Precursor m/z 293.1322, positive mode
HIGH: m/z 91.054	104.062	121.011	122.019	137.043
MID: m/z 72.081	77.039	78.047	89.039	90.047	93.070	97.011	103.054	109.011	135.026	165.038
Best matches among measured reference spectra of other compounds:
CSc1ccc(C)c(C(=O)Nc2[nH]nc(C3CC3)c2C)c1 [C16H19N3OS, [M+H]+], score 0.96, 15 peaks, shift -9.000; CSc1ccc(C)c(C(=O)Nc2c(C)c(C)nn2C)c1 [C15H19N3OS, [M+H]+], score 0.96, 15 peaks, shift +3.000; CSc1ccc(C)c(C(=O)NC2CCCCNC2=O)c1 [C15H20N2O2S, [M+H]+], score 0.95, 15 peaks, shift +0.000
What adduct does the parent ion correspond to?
[M+H]+
Identify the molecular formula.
C15H20N2O2S
Parent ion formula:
C15H21N2O2S+
Can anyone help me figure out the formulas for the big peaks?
137.043 C8H9S+, 122.019 C7H6S+, 91.054 C7H7+
Class-specific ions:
77.039 = phenyl
Assigned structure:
c1cc(SC)cc(C(=O)NCC(=O)N2CCCC2)c1C
Name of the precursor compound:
2-methyl-5-(methylsulfanyl)-N-[2-oxo-2-(pyrrolidin-1-yl)ethyl]benzamide
Instrument:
Bruker timsTOF Pro 2
Energy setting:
60 eV
CCS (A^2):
174.2
